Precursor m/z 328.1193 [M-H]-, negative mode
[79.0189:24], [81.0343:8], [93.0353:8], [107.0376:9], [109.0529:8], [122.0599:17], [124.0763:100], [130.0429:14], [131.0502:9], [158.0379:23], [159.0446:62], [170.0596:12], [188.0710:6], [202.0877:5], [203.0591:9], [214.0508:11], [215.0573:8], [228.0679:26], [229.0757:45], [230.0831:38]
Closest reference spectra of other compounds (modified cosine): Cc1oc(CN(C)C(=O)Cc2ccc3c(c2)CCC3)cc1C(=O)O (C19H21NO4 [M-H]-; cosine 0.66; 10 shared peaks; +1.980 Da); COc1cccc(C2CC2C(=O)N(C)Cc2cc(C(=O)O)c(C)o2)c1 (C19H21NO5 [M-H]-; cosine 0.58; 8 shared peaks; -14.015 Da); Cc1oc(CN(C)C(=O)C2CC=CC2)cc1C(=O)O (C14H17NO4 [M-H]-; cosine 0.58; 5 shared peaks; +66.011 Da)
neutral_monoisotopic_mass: 329.1263
Candidate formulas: C18H19NO5 (+0.8 ppm), C16H24FNOS2 (-5.3 ppm), C16H16FN5O2 (-6.8 ppm), C18H20ClN3O (-8.9 ppm); 49 CHNOPSFCl formulas within 10 ppm
Deduce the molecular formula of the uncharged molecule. C18H19NO5
Annotated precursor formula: C18H18NO5-
Suggested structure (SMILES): Cc1oc(CN(C)C(=O)Cc2ccc3c(c2)CCO3)cc1C(=O)O
Instrument: Bruker timsTOF Pro 2
Which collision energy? 60 eV
Collision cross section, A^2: 176.4
